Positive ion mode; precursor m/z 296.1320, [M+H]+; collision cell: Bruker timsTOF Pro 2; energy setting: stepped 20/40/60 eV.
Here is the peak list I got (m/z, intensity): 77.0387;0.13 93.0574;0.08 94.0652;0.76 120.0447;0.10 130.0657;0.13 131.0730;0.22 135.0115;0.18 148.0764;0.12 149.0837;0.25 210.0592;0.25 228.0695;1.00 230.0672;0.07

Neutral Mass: 295.1242
Candidate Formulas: C15H21NO3S (+1.7 ppm), C13H23F2NS2 (+2.5 ppm), C16H14FN5 (+4.7 ppm), C12H20ClF2N3O (-5.3 ppm); 21 CHNOPSFCl formulas within 10 ppm
Formula: C15H21NO3S
Diagnostic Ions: 77.0387 = phenyl
Groups: amide, sulfone, benzene ring
Smiles: CC(C(=O)N(c1ccccc1)C1CCCC1)S(C)(=O)=O
